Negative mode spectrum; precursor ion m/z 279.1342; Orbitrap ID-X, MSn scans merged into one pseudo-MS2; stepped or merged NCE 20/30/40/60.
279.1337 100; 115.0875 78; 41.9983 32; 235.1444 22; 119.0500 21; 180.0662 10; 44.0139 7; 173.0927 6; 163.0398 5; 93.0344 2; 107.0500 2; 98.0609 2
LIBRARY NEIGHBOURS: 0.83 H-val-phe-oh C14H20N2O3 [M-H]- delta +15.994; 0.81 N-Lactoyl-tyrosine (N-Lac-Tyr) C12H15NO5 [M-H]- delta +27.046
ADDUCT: [M-H]-
FORMULA: C14H20N2O4
NAME: Val-Tyr
SMILES: CC(C)C(N)C(=O)NC(Cc1ccc(O)cc1)C(=O)O
